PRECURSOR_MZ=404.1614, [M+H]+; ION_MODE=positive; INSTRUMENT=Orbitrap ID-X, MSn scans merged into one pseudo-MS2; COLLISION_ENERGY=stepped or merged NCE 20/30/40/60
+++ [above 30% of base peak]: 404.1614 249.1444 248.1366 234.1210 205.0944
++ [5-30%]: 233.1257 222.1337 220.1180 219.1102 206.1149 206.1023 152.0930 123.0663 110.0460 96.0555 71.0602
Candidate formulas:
C16H21N9O2S (+0.6 ppm), C20H28ClF2NOS (-1.7 ppm), C17H23F2N3O6 (-3.4 ppm), C13H27F2N5O3S2 (+4.4 ppm); 61 CHNOPSFCl formulas within 5 ppm
Molecular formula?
C16H21N9O2S
Precursor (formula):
C16H22N9O2S+
Can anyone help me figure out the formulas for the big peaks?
248.1366 C9H14N9+, 234.1210 C8H12N9+, 205.0944 C7H9N8+
Anyone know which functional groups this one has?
sulfonamide; benzene ring
SMILES:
Cc1ccc(S(=O)(=O)N(c2nc(N(C)C)nc(N(C)C)n2)n2cnnc2)cc1
